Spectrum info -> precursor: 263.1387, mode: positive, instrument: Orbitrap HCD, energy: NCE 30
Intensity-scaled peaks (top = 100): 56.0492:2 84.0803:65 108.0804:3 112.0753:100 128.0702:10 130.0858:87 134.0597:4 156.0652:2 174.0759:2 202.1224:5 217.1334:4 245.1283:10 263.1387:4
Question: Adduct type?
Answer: [M+H]+
Question: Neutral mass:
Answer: 262.1317
Question: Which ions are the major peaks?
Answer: 245.1283 C14H17N2O2+, 217.1334 C13H17N2O+, 202.1224 C13H16NO+, 134.0597 C8H8NO+, 130.0858 C6H12NO2+, 128.0702 C6H10NO2+, 112.0753 C6H10NO+, 84.0803 C5H10N+
Question: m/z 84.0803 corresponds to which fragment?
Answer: C5H10N+
Question: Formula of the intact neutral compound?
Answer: C14H18N2O3
Question: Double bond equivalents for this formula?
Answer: 7
Question: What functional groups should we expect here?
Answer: carboxylic acid, urea, benzene ring, piperidine
Question: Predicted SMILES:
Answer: Cc1cccc(NC(=O)N2CCCC(C(=O)O)C2)c1
